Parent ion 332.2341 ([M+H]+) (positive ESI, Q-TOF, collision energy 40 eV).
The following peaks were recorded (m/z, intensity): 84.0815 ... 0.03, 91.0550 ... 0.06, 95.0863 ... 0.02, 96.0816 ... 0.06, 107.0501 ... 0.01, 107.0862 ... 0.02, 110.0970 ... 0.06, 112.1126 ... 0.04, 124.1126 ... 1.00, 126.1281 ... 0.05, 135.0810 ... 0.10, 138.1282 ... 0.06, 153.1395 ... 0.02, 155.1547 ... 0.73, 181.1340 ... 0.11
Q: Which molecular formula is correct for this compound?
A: C19H29N3O2
Q: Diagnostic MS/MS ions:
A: 91.0550 = benzyl/tropylium
Q: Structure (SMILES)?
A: CCOc1ccccc1CNC(=O)N1CCCC1C1CCCN1C
